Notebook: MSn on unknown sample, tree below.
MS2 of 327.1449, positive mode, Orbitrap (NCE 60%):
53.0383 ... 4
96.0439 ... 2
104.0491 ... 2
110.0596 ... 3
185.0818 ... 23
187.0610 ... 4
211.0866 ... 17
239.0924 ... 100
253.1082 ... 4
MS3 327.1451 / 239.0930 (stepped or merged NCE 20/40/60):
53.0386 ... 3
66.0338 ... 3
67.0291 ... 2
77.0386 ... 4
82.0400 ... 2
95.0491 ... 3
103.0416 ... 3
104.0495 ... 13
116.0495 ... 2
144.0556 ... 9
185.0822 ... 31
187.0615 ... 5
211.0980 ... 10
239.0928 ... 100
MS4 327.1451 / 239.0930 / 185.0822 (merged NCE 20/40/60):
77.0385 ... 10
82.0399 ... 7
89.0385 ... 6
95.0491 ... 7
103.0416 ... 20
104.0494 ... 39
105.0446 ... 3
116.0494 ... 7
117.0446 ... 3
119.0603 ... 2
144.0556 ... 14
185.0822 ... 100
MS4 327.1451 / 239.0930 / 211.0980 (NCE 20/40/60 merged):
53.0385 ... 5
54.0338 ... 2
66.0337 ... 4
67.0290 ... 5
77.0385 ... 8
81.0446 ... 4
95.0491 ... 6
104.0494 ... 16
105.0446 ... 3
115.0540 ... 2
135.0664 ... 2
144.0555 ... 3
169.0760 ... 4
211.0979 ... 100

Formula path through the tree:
C17H19N4O3+, minus C4H8O2 gives C13H11N4O+, minus C3H2O gives C10H9N4+
C17H19N4O3+, minus C4H8O2 gives C13H11N4O+, minus CO gives C12H11N4+
1. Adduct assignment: [M+H]+
2. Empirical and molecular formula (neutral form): C17H18N4O3
3. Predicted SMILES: CCOC(=O)CCc1c(C)nc2nc(-c3ccccc3)[nH]n2c1=O
